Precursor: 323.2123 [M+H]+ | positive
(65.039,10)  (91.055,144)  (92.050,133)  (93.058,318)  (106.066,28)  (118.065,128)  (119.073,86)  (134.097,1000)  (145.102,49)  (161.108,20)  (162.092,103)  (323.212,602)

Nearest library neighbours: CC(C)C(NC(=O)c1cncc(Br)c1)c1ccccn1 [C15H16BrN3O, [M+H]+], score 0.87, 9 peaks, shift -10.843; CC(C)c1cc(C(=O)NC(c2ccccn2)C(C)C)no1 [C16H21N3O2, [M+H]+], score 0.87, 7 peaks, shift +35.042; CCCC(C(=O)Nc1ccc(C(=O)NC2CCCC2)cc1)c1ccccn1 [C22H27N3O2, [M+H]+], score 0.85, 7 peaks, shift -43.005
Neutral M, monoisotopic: 322.2045
What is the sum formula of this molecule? C21H26N2O
Which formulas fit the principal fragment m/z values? 134.097 C9H12N+, 93.058 C6H7N+, 91.055 C7H7+
Proposed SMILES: CCCC(C(=O)NCC1(c2ccccc2)CCC1)c1ccccn1
Which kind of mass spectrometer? Bruker timsTOF Pro 2
Collision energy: 20/40/60 eV combined
Collision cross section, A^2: 181.5
